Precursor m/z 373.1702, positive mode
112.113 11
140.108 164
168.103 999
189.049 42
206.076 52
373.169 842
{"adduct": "[M+H]+", "formula": "C19H24N4O2S", "fragments": "206.076 C10H12N3S+; 189.049 C10H9N2S+; 168.103 C9H14NO2+; 140.108 C8H14NO+", "smiles": "O=C(CN1CCCCCCC1=O)NCCc1nc(-c2ccccn2)cs1", "instrument": "Bruker timsTOF Pro 2", "collision_energy": "20 eV", "ccs": "183.8"}
